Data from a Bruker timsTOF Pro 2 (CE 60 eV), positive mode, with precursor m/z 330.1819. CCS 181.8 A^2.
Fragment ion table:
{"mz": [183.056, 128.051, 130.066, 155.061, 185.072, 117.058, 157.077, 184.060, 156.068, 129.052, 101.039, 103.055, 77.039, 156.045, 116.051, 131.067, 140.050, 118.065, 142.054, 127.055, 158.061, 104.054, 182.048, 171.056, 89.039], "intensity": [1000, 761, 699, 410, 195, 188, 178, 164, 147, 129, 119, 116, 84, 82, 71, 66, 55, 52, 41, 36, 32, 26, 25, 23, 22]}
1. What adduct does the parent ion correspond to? [M+H]+
2. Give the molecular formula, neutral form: C18H23N3O3
3. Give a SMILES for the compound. C1(C)(OCC)CN(C(=O)c2cnn(-c3ccccc3)c2COC)C1
